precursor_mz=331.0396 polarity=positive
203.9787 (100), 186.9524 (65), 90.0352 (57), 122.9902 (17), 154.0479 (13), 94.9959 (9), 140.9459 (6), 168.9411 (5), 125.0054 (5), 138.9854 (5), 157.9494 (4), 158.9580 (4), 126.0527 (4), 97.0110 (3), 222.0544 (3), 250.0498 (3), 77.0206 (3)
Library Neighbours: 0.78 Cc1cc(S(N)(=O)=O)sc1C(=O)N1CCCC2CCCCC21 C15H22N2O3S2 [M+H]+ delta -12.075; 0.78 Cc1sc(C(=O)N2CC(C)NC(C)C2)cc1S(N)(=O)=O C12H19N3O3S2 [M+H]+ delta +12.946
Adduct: [M+H]+
Formula: C10H13F3N2O3S2
Precursor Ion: C10H14F3N2O3S2+
Fragments: 203.9787 C6H6NO3S2+, 186.9524 C6H3O3S2+, 154.0479 C5H7F3NO+, 140.9459 C5HOS2+, 122.9902 C6H3OS+
Smiles: Cc1cc(S(N)(=O)=O)sc1C(=O)N(C)CCC(F)(F)F
Instrument: Bruker timsTOF Pro 2
Collision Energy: 40 eV
Ccs: 165.4
